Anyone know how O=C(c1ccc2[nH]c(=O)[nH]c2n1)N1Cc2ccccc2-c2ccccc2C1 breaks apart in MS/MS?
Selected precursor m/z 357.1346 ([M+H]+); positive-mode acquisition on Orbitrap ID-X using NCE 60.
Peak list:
179.0853 100 (C14H11+) | 152.0451 94 | 178.0776 51 (C14H10+) | 106.0396 3 (C5H4N3+)
